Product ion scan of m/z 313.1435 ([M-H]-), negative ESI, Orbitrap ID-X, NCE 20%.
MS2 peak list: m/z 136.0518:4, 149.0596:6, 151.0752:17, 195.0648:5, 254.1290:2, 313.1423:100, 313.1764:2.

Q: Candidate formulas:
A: C12H19FN6O3 (+1.6 ppm), C17H24F2OS (-2.6 ppm), C19H22O4 (-3.3 ppm), C11H24ClFN4O3 (-4.2 ppm), C12H27O7P (+4.3 ppm); 17 CHNOPSFCl formulas within 5 ppm
Q: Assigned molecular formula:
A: C19H22O4
Q: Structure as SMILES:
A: COc1ccc(CCC(=O)O)cc1OCCCc1ccccc1
